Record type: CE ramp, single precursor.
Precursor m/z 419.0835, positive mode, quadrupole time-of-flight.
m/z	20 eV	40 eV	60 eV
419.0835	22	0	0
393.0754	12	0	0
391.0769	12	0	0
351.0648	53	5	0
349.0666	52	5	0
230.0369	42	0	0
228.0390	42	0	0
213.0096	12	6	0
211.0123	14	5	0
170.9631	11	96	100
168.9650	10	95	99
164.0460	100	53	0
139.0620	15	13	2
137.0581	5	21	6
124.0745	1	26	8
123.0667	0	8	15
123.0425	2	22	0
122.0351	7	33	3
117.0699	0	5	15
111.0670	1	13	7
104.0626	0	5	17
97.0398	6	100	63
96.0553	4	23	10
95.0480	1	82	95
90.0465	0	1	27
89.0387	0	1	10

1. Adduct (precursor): [M+H]+
2. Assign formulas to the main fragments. 228.0390 C10H15BrN+; 211.0123 C10H12Br+; 139.0620 C5H7N4O+; 123.0667 C5H7N4+; 122.0351 C5H4N3O+; 117.0699 C9H9+; 111.0670 C4H7N4+; 97.0398 C4H5N2O+
3. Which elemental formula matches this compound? C17H19BrN6O2
4. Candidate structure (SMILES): Cc1nc(Cn2cc(C(=O)NCC(C)(C)c3cccc(Br)c3)nn2)no1
